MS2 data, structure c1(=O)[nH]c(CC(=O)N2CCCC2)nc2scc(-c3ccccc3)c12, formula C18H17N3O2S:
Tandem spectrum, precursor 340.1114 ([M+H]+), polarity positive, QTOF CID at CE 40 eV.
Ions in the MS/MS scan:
high: [72.081 [C4H10N+], 214.033, 241.044 [C13H9N2OS+]]
mid: [216.030, 243.041, 269.038 [C14H9N2O2S+]]
low: [98.061 [C5H8NO+], 340.112 [C18H18N3O2S+]]
